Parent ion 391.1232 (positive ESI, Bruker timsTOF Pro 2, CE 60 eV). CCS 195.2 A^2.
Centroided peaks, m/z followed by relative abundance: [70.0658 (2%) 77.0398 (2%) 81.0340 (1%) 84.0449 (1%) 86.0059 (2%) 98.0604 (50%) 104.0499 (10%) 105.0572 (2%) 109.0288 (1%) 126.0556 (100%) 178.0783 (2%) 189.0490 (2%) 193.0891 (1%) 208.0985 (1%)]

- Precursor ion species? [M+H]+
- Formula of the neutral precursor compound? C21H18N4O2S
- Give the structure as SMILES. C1CC(=O)N(CCSc2nnc(-c3ccccc3)c(-c3ccccc3)n2)C1=O
